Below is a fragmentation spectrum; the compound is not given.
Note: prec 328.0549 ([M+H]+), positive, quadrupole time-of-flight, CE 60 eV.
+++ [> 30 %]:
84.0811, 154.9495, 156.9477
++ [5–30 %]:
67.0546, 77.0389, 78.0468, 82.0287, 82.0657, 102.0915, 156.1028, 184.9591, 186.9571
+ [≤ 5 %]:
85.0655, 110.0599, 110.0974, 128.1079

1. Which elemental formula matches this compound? C14H18BrNO3
2. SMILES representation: C1CCN(C(=O)CCOc2cccc(Br)c2)CC1O
